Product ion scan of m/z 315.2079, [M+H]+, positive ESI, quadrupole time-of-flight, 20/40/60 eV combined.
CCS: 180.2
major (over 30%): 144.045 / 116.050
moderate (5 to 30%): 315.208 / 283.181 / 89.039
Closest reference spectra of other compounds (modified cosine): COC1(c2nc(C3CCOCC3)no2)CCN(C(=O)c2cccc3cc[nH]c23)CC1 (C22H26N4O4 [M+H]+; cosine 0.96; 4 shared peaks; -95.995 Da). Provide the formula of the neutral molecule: C19H26N2O2. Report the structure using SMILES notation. C1CCCC(CCOC)(CNC(=O)c2ccc3cc[nH]c3c2)C1.
